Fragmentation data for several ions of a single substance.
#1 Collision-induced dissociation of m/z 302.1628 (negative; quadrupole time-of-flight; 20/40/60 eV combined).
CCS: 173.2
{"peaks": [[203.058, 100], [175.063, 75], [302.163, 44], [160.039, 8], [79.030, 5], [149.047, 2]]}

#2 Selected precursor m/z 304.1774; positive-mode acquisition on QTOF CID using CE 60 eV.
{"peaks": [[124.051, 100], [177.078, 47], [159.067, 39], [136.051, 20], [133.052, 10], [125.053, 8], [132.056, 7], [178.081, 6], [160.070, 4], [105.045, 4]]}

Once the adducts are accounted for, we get 303.1701 from 302.1628 as [M-H]-; 303.1701 from 304.1774 as [M+H]+.
formula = C15H21N5O2
fragments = from the [M+H]+ precursor, 177.078 C8H9N4O+; 159.067 C8H7N4+; 133.052 C6H5N4+
smiles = CCN(C(=O)CCc1nc2c(cnn2C)c(=O)[nH]1)C1CCC1
